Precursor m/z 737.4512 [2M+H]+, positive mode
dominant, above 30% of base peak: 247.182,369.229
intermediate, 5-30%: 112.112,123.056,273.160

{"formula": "C21H28N4O2", "groups": "amide, benzene ring, pyrrolidine, pyrazole", "smiles": "CCc1[nH]ncc1C(=O)N1CC(C)C(CCNC(=O)Cc2ccccc2)C1", "name": "rac-N-{2-[(3R,4R)-1-(5-ethyl-1H-pyrazole-4-carbonyl)-4-methylpyrrolidin-3-yl]ethyl}-2-phenylacetamide", "instrument": "Bruker timsTOF Pro 2", "collision_energy": "stepped 20/40/60 eV", "ccs": "278.4"}
